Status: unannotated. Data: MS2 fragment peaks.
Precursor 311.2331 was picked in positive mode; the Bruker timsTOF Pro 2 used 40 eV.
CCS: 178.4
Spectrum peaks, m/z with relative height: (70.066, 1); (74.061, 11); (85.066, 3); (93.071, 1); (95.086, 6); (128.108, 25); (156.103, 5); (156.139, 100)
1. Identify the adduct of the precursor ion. [M+H]+
2. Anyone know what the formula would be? C17H30N2O3
3. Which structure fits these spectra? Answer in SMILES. CC(NC(=O)C(C)(C)C)C(=O)N1CCOCC(C2CCC2)C1
